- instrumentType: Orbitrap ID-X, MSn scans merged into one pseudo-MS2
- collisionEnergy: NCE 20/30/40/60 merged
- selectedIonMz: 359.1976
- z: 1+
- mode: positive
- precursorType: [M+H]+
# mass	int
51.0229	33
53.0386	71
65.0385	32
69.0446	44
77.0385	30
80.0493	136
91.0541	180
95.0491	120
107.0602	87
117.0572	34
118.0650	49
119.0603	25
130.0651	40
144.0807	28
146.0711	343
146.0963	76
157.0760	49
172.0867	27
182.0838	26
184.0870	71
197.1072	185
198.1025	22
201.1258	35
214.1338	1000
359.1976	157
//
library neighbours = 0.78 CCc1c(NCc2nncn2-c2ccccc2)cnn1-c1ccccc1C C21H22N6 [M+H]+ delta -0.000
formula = C21H22N6
fragments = 214.1338 C13H16N3+; 197.1072 C13H13N2+; 146.0711 C8H8N3+; 91.0541 C7H7+; 80.0493 C5H6N+
diagnostic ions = 77.0385 = phenyl
groups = benzene ring; pyrazole
smiles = CCc1c(NCc2ncnn2-c2ccccc2)cnn1-c1ccccc1C
